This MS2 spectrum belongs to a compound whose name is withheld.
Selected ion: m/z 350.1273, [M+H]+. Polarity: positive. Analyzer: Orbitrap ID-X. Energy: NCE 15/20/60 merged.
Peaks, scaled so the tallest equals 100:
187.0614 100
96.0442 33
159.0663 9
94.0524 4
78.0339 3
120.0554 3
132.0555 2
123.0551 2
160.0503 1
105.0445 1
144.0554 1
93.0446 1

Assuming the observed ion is [M+H]+, M is 350.1273 - 1.0073 = 349.1200 Da.
Filtering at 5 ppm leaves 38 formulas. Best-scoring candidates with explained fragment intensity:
C13H21F2N5S2 -1.8 ppm, 71%
C15H19N5O3S -2.4 ppm, 100%
C13H13F2N9O -3.1 ppm, 100%
C15H16F5N3O -3.8 ppm, 100%
C15H16FN5O4 +4.0 ppm, 100%
Same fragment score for C15H19N5O3S and C13H13F2N9O; reported formula C15H19N5O3S (error -2.4 ppm, RDBE 9).
What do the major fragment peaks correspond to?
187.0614 C9H7N4O+, loss of C6H13NO2S
159.0663 C8H7N4+, loss of C7H13NO3S
96.0442 C5H6NO+, loss of C10H14N4O2S
78.0339 C5H4N+, loss of C10H16N4O3S
Substructures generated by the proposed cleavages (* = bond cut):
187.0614 *C(=O)c1cnn(-c2ccccn2)c1N
159.0663 *c1cnn(-c2ccccn2)c1N
78.0339 *c1ccccn1
The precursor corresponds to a C15H19N5O3S species with structure CCN(C(=O)c1cnn(-c2ccccn2)c1N)C1CCS(=O)(=O)C1.
A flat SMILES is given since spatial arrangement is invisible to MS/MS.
